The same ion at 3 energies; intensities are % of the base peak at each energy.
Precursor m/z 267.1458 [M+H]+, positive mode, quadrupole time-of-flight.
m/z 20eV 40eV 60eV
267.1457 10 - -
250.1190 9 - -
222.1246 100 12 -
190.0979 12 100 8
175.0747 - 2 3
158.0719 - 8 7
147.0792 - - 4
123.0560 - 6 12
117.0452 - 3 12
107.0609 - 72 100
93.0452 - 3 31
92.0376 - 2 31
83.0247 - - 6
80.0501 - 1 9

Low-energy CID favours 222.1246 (C11H16N3O2+), whereas high-energy CID favours 107.0609 (C6H7N2+).
Question: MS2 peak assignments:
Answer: 222.1246 C11H16N3O2+, 190.0979 C10H12N3O+, 123.0560 C6H7N2O+, 107.0609 C6H7N2+, 93.0452 C5H5N2+, 92.0376 C5H4N2+
Question: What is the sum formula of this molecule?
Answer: C12H18N4O3
Question: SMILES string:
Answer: COc1cc(C)nc(N2CC(OC)CC2C(N)=O)n1
Question: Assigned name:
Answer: (2S,4S)-4-methoxy-1-(4-methoxy-6-methylpyrimidin-2-yl)pyrrolidine-2-carboxamide
